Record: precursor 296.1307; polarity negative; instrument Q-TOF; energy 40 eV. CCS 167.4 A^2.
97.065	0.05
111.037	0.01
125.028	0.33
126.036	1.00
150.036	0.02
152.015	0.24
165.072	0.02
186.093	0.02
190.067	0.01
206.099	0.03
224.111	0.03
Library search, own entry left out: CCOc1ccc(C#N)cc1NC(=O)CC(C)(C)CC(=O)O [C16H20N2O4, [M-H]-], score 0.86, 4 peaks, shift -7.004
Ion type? [M-H]-
State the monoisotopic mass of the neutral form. 297.1376
Formula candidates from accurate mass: C15H20FNO4 (+1.1 ppm), C16H16FN5 (-3.4 ppm), C15H23NO3S (-6.4 ppm); 25 CHNOPSFCl formulas within 10 ppm
Formula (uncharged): C15H20FNO4
Structure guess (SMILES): CCOc1cc(F)ccc1NC(=O)CC(C)(C)CC(=O)O
